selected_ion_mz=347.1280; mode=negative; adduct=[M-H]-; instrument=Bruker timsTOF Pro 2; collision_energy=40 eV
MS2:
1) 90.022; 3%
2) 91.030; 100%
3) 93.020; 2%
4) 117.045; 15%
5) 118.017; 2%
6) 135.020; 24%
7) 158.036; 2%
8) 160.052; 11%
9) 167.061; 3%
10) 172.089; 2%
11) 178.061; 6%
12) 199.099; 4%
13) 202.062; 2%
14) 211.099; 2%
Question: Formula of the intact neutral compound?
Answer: C18H16N6O2
Question: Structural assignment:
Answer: N#Cc1c[nH]c(C(=O)N2CCOCC2c2ncnn2-c2ccccc2)c1
